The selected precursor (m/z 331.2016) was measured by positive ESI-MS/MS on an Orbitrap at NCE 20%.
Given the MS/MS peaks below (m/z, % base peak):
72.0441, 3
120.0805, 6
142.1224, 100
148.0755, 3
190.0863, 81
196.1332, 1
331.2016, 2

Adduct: [M+H]+
Formula: C19H26N2O3
Smiles: O=C(Cc1ccccc1)NCCC(=O)N1CCOC2CCCCC21
